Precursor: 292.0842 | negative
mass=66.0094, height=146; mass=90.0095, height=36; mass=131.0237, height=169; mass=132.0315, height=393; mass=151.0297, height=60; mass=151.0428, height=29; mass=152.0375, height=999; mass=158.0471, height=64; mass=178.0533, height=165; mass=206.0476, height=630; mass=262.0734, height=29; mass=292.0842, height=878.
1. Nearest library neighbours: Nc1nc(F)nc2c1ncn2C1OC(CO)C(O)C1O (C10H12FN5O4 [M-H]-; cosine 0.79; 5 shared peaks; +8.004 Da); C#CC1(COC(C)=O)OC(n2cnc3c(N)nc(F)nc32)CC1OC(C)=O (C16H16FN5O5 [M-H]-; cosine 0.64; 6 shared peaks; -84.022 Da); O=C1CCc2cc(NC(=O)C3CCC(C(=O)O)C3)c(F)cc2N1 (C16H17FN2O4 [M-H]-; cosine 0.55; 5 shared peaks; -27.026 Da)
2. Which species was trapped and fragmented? [M-H]-
3. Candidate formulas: C11H16FNO7 (+1.4 ppm), C15H19NOS2 (+2.3 ppm), C8H17F2NO8 (-2.5 ppm), C12H12FN5O3 (-3.2 ppm), C13H16N3O3P (-5.0 ppm); 17 CHNOPSFCl formulas within 5 ppm
4. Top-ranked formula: C12H12FN5O3
5. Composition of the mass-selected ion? C12H11FN5O3-
6. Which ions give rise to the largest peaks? 206.0476 C11H4N5-, 178.0533 C7H5FN5-, 158.0471 C7H4N5-, 152.0375 C5H3FN5-, 132.0315 C5H2N5-, 131.0237 C5HN5-
7. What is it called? Islatravir
8. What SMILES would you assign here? C#CC1(CO)OC(n2cnc3c(N)nc(F)nc32)CC1O
9. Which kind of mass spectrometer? Orbitrap ID-X
10. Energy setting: NCE 20/30/60 merged
